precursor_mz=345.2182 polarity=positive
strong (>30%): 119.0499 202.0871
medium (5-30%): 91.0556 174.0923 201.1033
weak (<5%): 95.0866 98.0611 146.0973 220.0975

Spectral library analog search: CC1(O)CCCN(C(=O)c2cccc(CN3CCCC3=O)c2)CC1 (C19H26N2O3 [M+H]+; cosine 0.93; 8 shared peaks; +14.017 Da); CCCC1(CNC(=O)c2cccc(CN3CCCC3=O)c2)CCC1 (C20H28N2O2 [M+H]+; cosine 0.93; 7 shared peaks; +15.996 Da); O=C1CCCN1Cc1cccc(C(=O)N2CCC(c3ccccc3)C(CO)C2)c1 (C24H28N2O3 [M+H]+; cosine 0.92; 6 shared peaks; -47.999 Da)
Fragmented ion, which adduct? [M+H]+
Candidate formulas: C20H28N2O3 (+2.7 ppm), C13H25FN8O2 (+7.2 ppm), C17H30ClFN4 (-9.8 ppm); 27 CHNOPSFCl formulas within 10 ppm
Molecular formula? C20H28N2O3
Determine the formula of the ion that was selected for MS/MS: C20H29N2O3+
Groups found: amide; lactam; methoxy; benzene ring
Deduced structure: COCCC1(CNC(=O)c2cccc(CN3CCCC3=O)c2)CCC1
MS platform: Bruker timsTOF Pro 2
Energy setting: 40 eV
CCS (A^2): 185.2
